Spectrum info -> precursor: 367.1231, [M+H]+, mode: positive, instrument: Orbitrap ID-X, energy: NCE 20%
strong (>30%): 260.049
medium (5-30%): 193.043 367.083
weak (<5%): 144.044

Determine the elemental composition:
C19H18N4O2S
Fragmentation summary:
260.049 C12H10N3O2S+
Structure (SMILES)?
Cc1ccc(NC(=O)CSc2nc(=O)cc(N)n2-c2ccccc2)cc1
